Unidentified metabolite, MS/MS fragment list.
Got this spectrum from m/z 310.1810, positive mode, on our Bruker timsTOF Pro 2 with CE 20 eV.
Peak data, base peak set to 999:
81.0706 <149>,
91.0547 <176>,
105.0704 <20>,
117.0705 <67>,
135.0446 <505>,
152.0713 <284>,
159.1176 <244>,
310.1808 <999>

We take [M+H]+, so the intact neutral weighs 310.1810 - 1.0073 = 309.1737 Da.
Candidates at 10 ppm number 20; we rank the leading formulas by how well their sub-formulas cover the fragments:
C17H24FNO3 -1.0 ppm, 100%
C20H23NO2 +2.7 ppm, 100%
C17H27NO2S -8.2 ppm, 100%
Candidate C20H23NO2 preferred (+2.7 ppm, RDBE 10); candidates such as C17H24FNO3 achieve the same coverage only with more heteroatom kinds.
Given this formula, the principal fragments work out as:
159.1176 C12H15+, loss of C8H9NO2
152.0713 C8H10NO2+, loss of C12H14
135.0446 C8H7O2+, loss of C12H17N
117.0705 C9H9+, loss of C11H15NO2
91.0547 C7H7+, loss of C13H17NO2; benzyl/tropylium
81.0706 C6H9+, loss of C14H15NO2
Assign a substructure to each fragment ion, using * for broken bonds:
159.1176 *C1CCC(C)(c2ccccc2)C1
152.0713 *NCc1ccc(C(=O)O)cc1
135.0446 *Cc1ccc(C(=O)O)cc1
91.0547 *Cc1ccc(*)cc1
Pretty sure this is 4-{[(3-methyl-3-phenylcyclopentyl)amino]methyl}benzoic acid, C20H23NO2, SMILES CC1(c2ccccc2)CCC(NCc2ccc(C(=O)O)cc2)C1.
